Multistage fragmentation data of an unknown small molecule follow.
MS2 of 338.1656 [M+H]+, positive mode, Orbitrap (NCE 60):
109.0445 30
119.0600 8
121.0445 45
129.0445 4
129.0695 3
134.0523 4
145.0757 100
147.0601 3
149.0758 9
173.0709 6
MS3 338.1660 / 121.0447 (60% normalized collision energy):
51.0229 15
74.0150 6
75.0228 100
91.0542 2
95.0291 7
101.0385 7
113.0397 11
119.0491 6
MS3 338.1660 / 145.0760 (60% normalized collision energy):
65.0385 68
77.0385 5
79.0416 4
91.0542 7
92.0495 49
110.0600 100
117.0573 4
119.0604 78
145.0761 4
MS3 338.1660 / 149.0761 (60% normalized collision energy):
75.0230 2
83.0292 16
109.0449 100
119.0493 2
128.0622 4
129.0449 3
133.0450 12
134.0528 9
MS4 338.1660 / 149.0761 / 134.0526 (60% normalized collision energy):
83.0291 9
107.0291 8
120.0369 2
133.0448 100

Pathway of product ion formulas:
C20H21FN3O+, minus C12H15N3O gives C8H6F+
C20H21FN3O+, minus C11H12FNO gives C9H9N2+
C20H21FN3O+, minus C10H11N3O gives C10H10F+, minus CH3 gives C9H7F+
Formula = C20H20FN3O
Smiles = c1cc(C)c2ncc(CC(=O)NCC3(c4ccc(F)cc4)CC3)n2c1
